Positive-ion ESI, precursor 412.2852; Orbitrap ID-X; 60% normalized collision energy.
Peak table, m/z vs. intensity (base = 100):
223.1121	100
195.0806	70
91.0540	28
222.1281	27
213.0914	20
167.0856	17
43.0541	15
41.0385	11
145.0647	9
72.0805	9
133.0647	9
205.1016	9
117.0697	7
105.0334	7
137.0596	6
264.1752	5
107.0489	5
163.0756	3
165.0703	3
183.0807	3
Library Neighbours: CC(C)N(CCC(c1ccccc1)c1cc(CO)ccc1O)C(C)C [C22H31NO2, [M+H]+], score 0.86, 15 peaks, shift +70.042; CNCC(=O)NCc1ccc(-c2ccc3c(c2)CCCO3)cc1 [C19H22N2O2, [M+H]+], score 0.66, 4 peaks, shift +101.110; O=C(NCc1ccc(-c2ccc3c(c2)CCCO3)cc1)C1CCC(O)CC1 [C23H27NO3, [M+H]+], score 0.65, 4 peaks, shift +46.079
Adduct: [M+H]+
Formula: C26H37NO3
Fragments: 223.1121 C16H15O+; 213.0914 C14H13O2+; 195.0806 C14H11O+; 167.0856 C13H11+; 145.0647 C10H9O+; 91.0540 C7H7+; 43.0541 C3H7+; 41.0385 C3H5+
Diagnostic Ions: 91.0540 = benzyl/tropylium
Rdbe: 9
Groups: ester, alcohol, tertiary amine, benzene ring
Name: Fesoterodine
Smiles: CC(C)C(=O)Oc1ccc(CO)cc1C(CCN(C(C)C)C(C)C)c1ccccc1
